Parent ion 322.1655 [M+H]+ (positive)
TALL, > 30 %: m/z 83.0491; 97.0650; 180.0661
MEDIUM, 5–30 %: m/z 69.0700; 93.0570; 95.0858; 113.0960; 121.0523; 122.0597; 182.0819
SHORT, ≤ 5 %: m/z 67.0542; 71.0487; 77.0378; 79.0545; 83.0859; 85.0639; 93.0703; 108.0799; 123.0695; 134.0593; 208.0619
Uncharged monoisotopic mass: 321.1576. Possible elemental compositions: C13H19F4N5 (+1.8 ppm), C17H23NO5 (+1.9 ppm), C15H28FNOS2 (-4.4 ppm), C12H24ClN5O3 (+4.5 ppm), C10H20FN7O4 (+6.7 ppm); 26 CHNOPSFCl formulas within 10 ppm. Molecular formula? C17H23NO5. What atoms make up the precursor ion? C17H24NO5+. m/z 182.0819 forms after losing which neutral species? C8H12O2. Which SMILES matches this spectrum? Cc1cc(OCC(=O)O)ccc1NC(=O)C(C)C1CCOCC1. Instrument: Bruker timsTOF Pro 2. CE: 40 eV. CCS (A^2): 180.9.
